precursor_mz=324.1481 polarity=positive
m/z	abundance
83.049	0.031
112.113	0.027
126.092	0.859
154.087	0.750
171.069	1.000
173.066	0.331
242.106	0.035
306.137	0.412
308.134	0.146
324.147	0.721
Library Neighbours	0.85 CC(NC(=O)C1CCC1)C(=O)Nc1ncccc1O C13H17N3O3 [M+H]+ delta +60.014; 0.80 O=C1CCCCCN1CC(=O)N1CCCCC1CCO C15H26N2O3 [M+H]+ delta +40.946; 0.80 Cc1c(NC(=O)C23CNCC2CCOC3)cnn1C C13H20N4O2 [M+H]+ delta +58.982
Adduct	[M+H]+
Candidate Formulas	C16H22ClN3O2 (+2.4 ppm), C14H21N5O2S (-2.4 ppm), C9H19ClFN9O (+7.2 ppm); 35 CHNOPSFCl formulas within 10 ppm
Formula	C16H22ClN3O2
Rdbe	7
Smiles	CC(NC(=O)C1CCC1)C(=O)Nc1cc(Cl)ccc1N(C)C
Instrument	Bruker timsTOF Pro 2
Collision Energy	20 eV
Ccs	176.5
